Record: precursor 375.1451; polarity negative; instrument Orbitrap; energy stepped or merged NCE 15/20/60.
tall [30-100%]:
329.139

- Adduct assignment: [M+HCOO]-
- Which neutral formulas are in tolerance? C19H22O5 (+0.5 ppm), C13H15FN10 (+1.1 ppm), C11H26N2O7S (+2.5 ppm); 24 CHNOPSFCl formulas within 5 ppm
- Elemental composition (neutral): C19H22O5
- Major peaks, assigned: 329.139 C19H21O5-
- Note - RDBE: 9
- Identify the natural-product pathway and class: Terpenoids / Diterpenoids / Gibberellins
- What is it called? Gibberellin A7
- Which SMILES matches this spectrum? C12C(C(=O)O)C34CC(=C)C(CCC3C13C=CC(O)C2(C)C(=O)O3)C4
- Documented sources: Fusarium fujikuroi, Pseudotsuga menziesii
